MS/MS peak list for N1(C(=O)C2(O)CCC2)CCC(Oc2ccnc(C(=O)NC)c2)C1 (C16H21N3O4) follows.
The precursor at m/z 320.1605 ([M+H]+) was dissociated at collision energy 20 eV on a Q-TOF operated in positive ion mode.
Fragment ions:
**short, ≤ 5 %** 222.123 [C11H16N3O2+]
**medium, 5–30 %** 135.056 [C7H7N2O+],150.092 [C9H12NO+],168.103 [C9H14NO2+],302.150 [C16H20N3O3+]
**tall, > 30 %** 70.065 [C4H8N+],153.067 [C7H9N2O2+],320.161 [C16H22N3O4+]
